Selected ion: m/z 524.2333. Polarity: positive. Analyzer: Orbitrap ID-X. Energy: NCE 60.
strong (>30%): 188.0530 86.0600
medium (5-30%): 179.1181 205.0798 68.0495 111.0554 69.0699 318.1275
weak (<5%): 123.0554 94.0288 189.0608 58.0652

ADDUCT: [M+H]+
FORMULA: C27H33N5O4S
GROUPS: amide, alcohol, nitrile, benzene ring, pyrrolidine, thiazole
SMILES: Cc1ncsc1-c1ccc(CNC(=O)C2CC(O)CN2C(=O)C(NC(=O)C2(C#N)CC2)C(C)(C)C)cc1
